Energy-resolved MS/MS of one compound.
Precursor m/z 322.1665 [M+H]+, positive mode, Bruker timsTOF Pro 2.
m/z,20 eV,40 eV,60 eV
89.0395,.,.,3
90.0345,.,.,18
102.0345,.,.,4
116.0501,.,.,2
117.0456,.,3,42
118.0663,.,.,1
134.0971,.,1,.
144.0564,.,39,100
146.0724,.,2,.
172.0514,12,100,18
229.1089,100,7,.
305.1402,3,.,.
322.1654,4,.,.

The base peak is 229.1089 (C12H13N4O+) when the collision energy is low and 144.0564 (C8H6N3+) when it is high.
{"fragments": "229.1089 C12H13N4O+; 172.0514 C9H6N3O+; 144.0564 C8H6N3+; 90.0345 C6H4N+", "formula": "C18H19N5O", "smiles": "CC(CNC(=O)c1cccc(-c2ncn[nH]2)c1)Nc1ccccc1"}
